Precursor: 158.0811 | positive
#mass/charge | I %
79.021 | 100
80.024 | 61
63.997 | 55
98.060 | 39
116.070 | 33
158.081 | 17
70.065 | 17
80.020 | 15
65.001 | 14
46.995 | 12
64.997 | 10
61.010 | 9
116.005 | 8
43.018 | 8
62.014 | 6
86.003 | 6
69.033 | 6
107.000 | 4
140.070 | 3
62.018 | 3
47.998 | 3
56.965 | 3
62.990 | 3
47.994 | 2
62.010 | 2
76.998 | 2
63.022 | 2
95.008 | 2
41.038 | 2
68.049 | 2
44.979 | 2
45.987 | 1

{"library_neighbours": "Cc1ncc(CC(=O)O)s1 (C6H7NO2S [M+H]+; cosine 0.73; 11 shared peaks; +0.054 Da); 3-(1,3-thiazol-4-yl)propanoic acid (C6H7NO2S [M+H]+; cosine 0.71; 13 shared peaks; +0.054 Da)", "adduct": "[M+H]+", "candidate_formulas": "C7H11NO3 (-0.4 ppm)", "formula": "C7H11NO3", "fragments": "116.070 C5H10NO2+, 98.060 C5H8NO+, 70.065 C4H8N+", "diagnostic_ions": "70.065 = pyrrolinium (proline/pyrrolidine immonium)", "smiles": "CC(=O)N1CCC(C(=O)O)C1", "name": "1-acetylpyrrolidine-3-carboxylic acid", "instrument": "Orbitrap ID-X", "collision_energy": "merged NCE 20/30/60"}
